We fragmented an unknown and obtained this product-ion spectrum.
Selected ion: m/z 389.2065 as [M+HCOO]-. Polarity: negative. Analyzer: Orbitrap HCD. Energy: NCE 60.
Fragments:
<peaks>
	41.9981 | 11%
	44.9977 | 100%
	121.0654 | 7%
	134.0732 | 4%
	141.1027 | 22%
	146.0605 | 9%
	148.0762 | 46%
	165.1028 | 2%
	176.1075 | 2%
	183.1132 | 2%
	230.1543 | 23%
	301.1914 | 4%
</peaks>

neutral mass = 344.2100
formula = C20H28N2O3
rdbe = 8
smiles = CCc1cccc2c1OCCC2NC(=O)C1(NC(C)=O)CCCCC1
